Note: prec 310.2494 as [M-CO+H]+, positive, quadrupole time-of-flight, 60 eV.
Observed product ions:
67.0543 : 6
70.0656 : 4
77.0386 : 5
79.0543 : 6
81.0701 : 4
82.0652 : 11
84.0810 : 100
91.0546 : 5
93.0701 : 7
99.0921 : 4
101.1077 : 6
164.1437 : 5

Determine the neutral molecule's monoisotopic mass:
337.2365
Which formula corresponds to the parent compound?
C18H31N3O3
Precursor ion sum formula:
C17H32N3O2+
What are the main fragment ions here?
101.1077 C5H13N2+, 93.0701 C7H9+, 91.0546 C7H7+, 84.0810 C5H10N+, 82.0652 C5H8N+, 79.0543 C6H7+, 77.0386 C6H5+, 67.0543 C5H7+
Give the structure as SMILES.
CCOC1CC2(CCN(CC(=O)N3CCCC(NC(C)=O)C3)C2)C1
